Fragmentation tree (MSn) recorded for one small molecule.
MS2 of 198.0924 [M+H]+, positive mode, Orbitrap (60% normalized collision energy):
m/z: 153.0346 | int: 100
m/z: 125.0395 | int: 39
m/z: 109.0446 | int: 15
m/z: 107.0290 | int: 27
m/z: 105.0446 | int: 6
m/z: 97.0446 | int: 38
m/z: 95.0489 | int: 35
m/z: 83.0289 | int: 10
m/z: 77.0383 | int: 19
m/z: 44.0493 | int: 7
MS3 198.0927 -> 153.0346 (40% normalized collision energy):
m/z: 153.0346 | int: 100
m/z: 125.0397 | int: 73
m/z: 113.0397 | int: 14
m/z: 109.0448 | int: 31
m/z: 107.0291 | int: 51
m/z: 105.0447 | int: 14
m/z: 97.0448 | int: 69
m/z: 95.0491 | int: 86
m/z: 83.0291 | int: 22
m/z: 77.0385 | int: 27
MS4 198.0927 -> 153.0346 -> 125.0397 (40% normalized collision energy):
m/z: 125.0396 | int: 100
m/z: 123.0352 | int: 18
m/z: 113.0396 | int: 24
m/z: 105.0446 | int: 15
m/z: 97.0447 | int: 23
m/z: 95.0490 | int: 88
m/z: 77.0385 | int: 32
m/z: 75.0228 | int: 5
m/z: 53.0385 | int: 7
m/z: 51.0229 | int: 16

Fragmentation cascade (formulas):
C10H13FNO2+ -(C2H7N)-> C8H6FO2+ -(CO)-> C7H6FO+
{"formula": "C10H12FNO2", "smiles": "CN(C)Cc1cc(C(=O)O)ccc1F", "name": "3-[(dimethylamino)methyl]-4-fluorobenzoic acid"}
